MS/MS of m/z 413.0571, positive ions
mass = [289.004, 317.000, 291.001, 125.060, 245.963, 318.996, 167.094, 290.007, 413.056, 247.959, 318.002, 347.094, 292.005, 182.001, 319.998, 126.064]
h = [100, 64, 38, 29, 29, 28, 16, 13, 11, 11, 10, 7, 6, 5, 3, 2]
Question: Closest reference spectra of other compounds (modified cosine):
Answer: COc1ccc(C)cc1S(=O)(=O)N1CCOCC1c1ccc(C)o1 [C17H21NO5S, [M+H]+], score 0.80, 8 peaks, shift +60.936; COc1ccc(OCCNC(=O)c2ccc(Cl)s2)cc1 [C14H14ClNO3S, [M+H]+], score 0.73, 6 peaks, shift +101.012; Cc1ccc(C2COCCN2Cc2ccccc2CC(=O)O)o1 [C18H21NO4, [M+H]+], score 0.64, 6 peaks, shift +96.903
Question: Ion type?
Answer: [M+H]+
Question: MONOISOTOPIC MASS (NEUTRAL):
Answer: 412.0496
Question: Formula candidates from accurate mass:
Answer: C17H17ClN2O6S (+0.6 ppm), C12H17ClF4N2O5S (+3.7 ppm), C19H10F6N2S (+7.1 ppm); 284 CHNOPSFCl formulas within 10 ppm
Question: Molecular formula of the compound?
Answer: C17H17ClN2O6S
Question: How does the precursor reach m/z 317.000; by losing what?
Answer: C6H8O
Question: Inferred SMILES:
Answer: Cc1ccc(C2COCCN2S(=O)(=O)c2cc3c(cc2Cl)NC(=O)CO3)o1
Question: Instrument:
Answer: Bruker timsTOF Pro 2
Question: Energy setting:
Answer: 20 eV
Question: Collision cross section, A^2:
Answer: 194.0
